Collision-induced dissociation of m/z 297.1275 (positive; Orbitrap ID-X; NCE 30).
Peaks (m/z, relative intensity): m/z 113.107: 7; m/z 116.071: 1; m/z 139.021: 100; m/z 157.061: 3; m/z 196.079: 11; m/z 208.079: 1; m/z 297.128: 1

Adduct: [M+H]+. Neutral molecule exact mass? 296.1195. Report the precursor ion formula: C14H21N2O3S+. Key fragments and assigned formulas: 196.079 C10H14NOS+; 139.021 C7H7OS+; 113.107 C6H13N2+. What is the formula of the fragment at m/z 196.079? C10H14NOS+. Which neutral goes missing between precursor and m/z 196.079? C4H7NO2. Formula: C14H20N2O3S. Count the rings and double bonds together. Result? 6. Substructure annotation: carboxylic acid, amide, tertiary amine, thiophene. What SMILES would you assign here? CCc1ccc(C(=O)N2CCCN(CC(=O)O)CC2)s1.
